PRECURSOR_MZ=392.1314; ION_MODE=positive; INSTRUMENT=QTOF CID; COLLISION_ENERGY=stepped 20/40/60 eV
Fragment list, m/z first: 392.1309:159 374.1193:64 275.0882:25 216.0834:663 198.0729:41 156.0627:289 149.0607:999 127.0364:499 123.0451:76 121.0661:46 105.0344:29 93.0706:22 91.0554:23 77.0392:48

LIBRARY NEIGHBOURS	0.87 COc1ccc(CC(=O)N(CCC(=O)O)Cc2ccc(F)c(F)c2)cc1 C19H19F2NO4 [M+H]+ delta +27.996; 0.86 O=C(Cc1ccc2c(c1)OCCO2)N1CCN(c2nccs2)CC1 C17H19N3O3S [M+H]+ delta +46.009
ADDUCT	[M+H]+
FORMULA	C20H19F2NO5
FRAGMENTS	374.1193 C20H18F2NO4+; 216.0834 C10H12F2NO2+; 198.0729 C10H10F2NO+; 156.0627 C8H8F2N+; 127.0364 C7H5F2+
SMILES	O=C(O)CCN(Cc1cccc(F)c1F)C(=O)Cc1ccc2c(c1)OCCO2
NAME	3-{N-[(2,3-difluorophenyl)methyl]-2-(2,3-dihydro-1,4-benzodioxin-6-yl)acetamido}propanoic acid
